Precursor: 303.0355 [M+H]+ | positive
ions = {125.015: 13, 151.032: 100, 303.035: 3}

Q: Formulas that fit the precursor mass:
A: C7H13Cl2FN6S (-0.4 ppm), C15H11ClN2OS (+0.5 ppm), C9H12F2O7S (+3.5 ppm); 34 CHNOPSFCl formulas within 5 ppm
Q: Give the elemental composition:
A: C15H11ClN2OS
Q: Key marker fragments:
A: 125.015 = chlorobenzyl
Q: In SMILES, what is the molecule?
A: O=C(Cc1ccccc1Cl)Nc1nc2ccccc2s1
Q: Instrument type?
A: Orbitrap ID-X
Q: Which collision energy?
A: 30% (normalized)
